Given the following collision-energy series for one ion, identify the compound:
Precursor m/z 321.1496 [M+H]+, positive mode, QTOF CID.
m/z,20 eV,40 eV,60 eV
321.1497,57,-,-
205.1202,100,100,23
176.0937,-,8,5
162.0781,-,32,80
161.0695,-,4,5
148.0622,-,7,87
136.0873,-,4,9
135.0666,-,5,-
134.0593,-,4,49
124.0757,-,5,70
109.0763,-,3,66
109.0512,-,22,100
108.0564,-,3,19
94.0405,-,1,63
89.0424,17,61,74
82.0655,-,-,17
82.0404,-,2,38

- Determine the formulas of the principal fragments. 205.1202 C9H13N6+, 162.0781 C7H8N5+, 148.0622 C6H6N5+, 134.0593 C8H8NO+, 124.0757 C7H10NO+, 89.0424 C4H9S+, 82.0655 C5H8N+
- Give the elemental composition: C14H20N6OS
- Resolved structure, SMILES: CCC(SC)C(=O)N1CCN(c2cncc3ncnn23)CC1
